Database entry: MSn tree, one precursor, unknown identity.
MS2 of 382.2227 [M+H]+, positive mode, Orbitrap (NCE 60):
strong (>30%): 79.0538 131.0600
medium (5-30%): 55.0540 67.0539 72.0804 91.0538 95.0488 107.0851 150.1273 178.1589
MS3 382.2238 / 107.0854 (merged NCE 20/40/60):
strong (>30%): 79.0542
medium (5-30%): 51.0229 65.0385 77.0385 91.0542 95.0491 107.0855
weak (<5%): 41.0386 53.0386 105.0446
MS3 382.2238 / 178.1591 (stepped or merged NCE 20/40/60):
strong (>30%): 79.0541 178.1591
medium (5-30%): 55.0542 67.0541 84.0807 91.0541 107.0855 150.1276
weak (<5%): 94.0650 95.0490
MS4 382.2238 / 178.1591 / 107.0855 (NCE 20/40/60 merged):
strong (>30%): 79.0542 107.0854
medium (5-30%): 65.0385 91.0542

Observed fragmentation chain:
C21H28N5O2+, minus C13H17N5O2 gives C8H11+
C21H28N5O2+, minus C9H8N4O2 gives C12H20N+, minus C4H9N gives C8H11+
Assigned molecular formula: C21H27N5O2. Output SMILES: CC1(C)CN(C(=O)Cc2ccc(-n3cnnn3)cc2)CC2(CC3CCC2C3)O1.
